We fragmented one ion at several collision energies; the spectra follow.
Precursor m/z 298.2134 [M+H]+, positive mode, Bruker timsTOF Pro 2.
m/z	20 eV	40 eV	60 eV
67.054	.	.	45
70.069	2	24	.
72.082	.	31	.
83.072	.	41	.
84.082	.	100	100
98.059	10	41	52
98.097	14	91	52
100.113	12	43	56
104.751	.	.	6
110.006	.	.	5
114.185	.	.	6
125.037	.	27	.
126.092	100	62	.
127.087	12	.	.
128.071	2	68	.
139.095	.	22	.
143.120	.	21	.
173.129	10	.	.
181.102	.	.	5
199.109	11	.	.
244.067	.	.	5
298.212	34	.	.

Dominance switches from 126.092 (C7H12NO+) to 84.082 (C5H10N+) across the collision energy range.
{"formula": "C15H27N3O3", "smiles": "CCOC(=O)N1CCC(NC(=O)N(CC)CC2CC2)CC1"}
